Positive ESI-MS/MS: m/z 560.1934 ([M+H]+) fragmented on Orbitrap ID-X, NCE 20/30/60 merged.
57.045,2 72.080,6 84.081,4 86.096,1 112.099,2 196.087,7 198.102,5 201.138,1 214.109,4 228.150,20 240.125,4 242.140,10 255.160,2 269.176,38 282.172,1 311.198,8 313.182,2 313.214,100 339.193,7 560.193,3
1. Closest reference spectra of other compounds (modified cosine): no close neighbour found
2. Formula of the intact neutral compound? C26H31Cl2N7O3
3. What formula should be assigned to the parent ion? C26H32Cl2N7O3+
4. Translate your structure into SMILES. CCN1CCN(c2ccc(Nc3cc(N(C)C(=O)Nc4c(Cl)c(OC)cc(OC)c4Cl)ncn3)cc2)CC1
5. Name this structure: Infigratinib
